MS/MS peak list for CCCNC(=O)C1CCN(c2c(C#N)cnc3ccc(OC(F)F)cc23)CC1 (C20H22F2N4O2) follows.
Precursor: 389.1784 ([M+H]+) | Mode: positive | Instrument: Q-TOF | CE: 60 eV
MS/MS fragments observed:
mid-size peaks: 67.0548 [C5H7+] / 168.0564 / 169.0631 / 180.0561 [C11H6N3+] / 218.0834 [C15H10N2+] / 221.0515 / 235.1105 / 285.0829 [C16H11F2N2O+]
big peaks: 69.0702 [C5H9+] / 112.0761 [C6H10NO+] / 154.1232 [C9H16NO+] / 181.0645 / 186.0661 / 198.0665 [C11H8N3O+] / 236.0636 [C11H8F2N3O+] / 248.0634 [C12H8F2N3O+]
CCS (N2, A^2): 192.8
